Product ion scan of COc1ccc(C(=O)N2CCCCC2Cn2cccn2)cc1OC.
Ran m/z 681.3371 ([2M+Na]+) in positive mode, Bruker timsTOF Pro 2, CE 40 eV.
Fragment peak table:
(352.163,100) = C18H23N3NaO3+
(262.142,13)
(165.056,4) = C9H9O3+
(175.088,3) = C10H11N2O+
CCS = 260.4
